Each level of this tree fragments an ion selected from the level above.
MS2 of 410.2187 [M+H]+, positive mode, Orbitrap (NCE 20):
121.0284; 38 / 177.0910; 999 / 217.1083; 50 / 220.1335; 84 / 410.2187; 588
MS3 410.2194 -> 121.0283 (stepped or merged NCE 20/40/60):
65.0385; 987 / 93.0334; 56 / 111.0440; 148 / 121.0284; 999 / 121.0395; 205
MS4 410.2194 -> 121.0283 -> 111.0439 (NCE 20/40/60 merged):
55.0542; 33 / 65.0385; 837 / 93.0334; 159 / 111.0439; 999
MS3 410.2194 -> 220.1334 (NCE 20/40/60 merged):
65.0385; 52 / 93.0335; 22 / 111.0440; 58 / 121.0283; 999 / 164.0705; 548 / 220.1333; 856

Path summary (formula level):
C22H28N5O3+ -(C15H23N5O)-> C7H5O2+
C22H28N5O3+ -(C9H10N4O)-> C13H18NO2+
State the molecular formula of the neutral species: C22H27N5O3. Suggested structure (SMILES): CCCCOc1ccc(C(=O)NCCn2nc(-n3nc(C)cc3C)ccc2=O)cc1.
